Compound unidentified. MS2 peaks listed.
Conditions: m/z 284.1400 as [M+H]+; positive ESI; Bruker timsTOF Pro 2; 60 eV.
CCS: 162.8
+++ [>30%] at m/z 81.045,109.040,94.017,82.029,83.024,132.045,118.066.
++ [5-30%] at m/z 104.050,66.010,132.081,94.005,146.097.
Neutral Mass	283.1321
Precursor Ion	C16H18N3O2+
Formula	C16H17N3O2
Groups	amide; methoxy; benzene ring
Smiles	COc1ccc(C(=O)N2CCCCc3ccccc32)nn1
Name	1-(6-methoxypyridazine-3-carbonyl)-2,3,4,5-tetrahydro-1H-1-benzazepine
